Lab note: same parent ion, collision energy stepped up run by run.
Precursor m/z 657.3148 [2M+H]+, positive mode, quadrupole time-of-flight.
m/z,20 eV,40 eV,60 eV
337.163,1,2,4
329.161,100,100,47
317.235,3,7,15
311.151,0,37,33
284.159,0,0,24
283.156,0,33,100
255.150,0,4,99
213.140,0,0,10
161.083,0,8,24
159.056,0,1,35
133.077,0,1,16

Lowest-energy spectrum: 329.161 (C17H21N4O3+) on top. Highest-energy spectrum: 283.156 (C16H19N4O+) on top.
Q: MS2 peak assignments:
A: 329.161 C17H21N4O3+; 311.151 C17H19N4O2+; 283.156 C16H19N4O+; 161.083 C8H9N4+
Q: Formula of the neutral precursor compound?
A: C17H20N4O3
Q: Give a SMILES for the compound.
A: O=C(CC1(C(=O)O)CCCCC1)Nc1cccc(-n2ccnn2)c1
